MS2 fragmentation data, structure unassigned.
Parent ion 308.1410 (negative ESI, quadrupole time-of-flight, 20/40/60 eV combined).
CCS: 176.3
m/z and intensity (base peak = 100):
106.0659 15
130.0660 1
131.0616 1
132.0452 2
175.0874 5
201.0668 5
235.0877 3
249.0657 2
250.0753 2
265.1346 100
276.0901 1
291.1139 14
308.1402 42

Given [M-H]-, one obtains M = 308.1410 + 1.0073 = 309.1483 Da.
Within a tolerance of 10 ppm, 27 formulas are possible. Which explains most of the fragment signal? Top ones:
C9H21FN7O2P +1.4 ppm, 96%
C18H19N3O2 +1.8 ppm, 99%
C8H17F2N9O2 +3.1 ppm, 95%
Top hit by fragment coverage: C18H19N3O2 [+1.8 ppm, RDBE 11]
Reading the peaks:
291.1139 C18H15N2O2-, loss of ammonia (H3N)
265.1346 C17H17N2O-, loss of isocyanic acid (CHNO)
235.0877 C15H11N2O-, loss of C3H7NO
201.0668 C11H9N2O2-, loss of C7H9N
175.0874 C10H11N2O-, loss of C8H7NO
106.0659 C7H8N-, loss of C11H10N2O2
Structural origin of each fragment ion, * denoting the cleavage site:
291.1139 *C(=O)C1c2ccccc2CCN1C(=O)c1cc[nH]c1C1CC1
265.1346 *C1c2ccccc2CCN1C(=O)c1cc[nH]c1C1CC1
201.0668 *C(=O)N1CCc2ccccc2C1C(N)=O
175.0874 *N1CCc2ccccc2C1C(N)=O
The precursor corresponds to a C18H19N3O2 species with structure NC(=O)C1c2ccccc2CCN1C(=O)c1cc[nH]c1C1CC1.
